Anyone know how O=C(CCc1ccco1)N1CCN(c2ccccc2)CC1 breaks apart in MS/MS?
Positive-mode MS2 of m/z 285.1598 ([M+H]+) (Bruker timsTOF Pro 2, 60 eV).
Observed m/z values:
77.040 17 C6H5+; 79.055 3 C6H7+; 81.035 62 C5H5O+; 91.055 11 C7H7+; 92.050 4 C6H6N+; 93.058 5 C6H7N+; 93.071 3; 94.066 3 C6H8N+;
103.055 13 C8H7+; 104.050 5 C7H6N+; 106.066 8 C7H8N+; 117.058 5 C8H7N+; 118.066 34 C8H8N+; 120.082 100 C8H10N+; 132.081 3 C9H10N+; 146.097 2 C10H12N+;
161.109 3 C10H13N2+; 163.125 3 C10H15N2+
Collision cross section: 162.8
